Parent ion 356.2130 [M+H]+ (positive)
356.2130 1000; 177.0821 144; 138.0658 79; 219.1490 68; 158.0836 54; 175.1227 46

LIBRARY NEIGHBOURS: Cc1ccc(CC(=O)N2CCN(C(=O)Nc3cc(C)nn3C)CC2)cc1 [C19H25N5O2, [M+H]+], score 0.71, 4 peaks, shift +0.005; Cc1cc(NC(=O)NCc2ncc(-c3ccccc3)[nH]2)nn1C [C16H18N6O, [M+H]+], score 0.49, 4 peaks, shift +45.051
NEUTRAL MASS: 355.2060
CANDIDATE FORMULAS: C11H24F3N9O (+0.4 ppm), C21H26FN3O (-0.8 ppm), C15H34ClN3O2S (-0.9 ppm), C13H30FN5O3S (+1.1 ppm), C16H29N5O2S (+4.3 ppm); 15 CHNOPSFCl formulas within 5 ppm
FORMULA: C21H26FN3O
FRAGMENTS: 177.0821 C10H10FN2+, 158.0836 C10H10N2+
SMILES: Cn1c(CCNC(=O)C23CC4CC(CC(C4)C2)C3)nc2ccc(F)cc21
INSTRUMENT: Orbitrap ID-X
COLLISION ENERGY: NCE 20%
